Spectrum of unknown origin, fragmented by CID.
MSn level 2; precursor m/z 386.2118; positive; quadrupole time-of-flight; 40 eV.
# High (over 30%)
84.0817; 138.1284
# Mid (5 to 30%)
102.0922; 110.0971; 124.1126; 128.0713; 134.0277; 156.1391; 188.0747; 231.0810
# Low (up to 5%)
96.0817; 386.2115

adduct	[M+H]+
formula	C18H31N3O4S
groups	sulfonamide, urea, piperidine
smiles	O=C(NC1CCCN(S(=O)(=O)C2CC2)C1)N1CCCC(OC2CCC2)C1
